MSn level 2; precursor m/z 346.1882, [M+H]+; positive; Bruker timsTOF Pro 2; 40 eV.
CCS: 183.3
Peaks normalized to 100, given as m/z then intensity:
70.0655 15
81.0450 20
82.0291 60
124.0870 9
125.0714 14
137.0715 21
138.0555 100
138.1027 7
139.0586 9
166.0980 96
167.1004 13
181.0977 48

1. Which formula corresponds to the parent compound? C17H23N5O3
2. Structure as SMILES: CCc1onc(C)c1C(=O)N1CCOC(c2ccnc(N(C)C)n2)C1
